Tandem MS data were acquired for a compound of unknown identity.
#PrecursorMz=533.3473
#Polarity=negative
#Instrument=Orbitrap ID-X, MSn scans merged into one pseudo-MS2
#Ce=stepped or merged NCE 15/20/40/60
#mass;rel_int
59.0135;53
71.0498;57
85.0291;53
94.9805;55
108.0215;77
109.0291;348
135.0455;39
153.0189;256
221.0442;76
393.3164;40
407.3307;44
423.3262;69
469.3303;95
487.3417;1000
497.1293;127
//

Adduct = [M+HCOO]-
Precursor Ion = C31H49O7-
Formula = C30H48O5
Np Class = Terpenoids / Triterpenoids / Ursane and Taraxastane triterpenoids
Groups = carboxylic acid; alcohol
Smiles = CC1(C)C(O)C(O)CC2(C)C1CCC1(C)C2CC=C2C3C(C(=O)O)(CCC(C)C3(C)O)CCC21C
Reported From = Eriobotrya japonica, Musanga cecropioides, Perilla frutescens and others
